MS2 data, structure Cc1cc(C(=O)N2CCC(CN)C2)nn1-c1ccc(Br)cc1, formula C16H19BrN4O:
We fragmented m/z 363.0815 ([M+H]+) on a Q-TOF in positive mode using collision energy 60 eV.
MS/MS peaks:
**>30%** 115.0421, 143.0375, 183.0566, 184.0634
**5-30%** 88.0307, 129.0570, 155.0610, 156.0694
**<5%** 84.0793, 103.0423, 114.0362, 128.0508, 157.0624, 158.0837
Ion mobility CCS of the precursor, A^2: 177.0
